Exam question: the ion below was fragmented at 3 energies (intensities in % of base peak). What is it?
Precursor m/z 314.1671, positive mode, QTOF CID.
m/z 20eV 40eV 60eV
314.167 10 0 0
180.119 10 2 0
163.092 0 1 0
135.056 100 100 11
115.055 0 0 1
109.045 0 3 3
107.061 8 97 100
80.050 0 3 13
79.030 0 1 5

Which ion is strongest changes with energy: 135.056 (C7H7N2O+) at the low end, 107.061 (C6H7N2+) at the high end.
Determine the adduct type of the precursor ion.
[M+H]+
What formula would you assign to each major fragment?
180.119 C11H15FN+, 135.056 C7H7N2O+, 107.061 C6H7N2+, 80.050 C5H6N+
Give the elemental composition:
C18H20FN3O
Q: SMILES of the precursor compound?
O=C(CCc1ccncn1)N1CCCCC1c1ccc(F)cc1
